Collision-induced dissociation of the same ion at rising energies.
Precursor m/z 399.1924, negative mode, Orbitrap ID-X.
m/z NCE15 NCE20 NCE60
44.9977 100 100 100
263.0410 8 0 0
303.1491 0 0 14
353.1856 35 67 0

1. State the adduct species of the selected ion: [M+HCOO]-
2. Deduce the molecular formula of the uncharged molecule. C21H26N2O3
3. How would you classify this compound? Alkaloids and derivatives / Yohimbine alkaloids
4. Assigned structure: COC(=O)C1C(O)CCC2CN3CCc4c([nH]c5ccccc45)C3CC21
5. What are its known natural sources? Catharanthus roseus, Rauvolfia serpentina, among others
